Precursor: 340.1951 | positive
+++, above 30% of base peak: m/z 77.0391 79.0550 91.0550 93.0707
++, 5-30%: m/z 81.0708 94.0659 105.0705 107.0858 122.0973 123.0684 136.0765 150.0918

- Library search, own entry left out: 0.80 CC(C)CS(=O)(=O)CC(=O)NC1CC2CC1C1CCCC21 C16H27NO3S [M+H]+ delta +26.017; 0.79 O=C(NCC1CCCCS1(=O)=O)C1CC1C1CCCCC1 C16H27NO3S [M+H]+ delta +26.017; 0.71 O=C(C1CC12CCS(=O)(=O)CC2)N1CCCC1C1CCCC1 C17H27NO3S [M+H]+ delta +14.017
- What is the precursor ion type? [M+H]+
- Based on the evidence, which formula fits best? C18H29NO3S
- Formula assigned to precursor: C18H30NO3S+
- Proposed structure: O=C(C(C1CCC1)C1CCC1)N1CCCC2(CCS(=O)(=O)C2)C1
- MS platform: Bruker timsTOF Pro 2
- CE: 60 eV
- CCS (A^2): 177.8
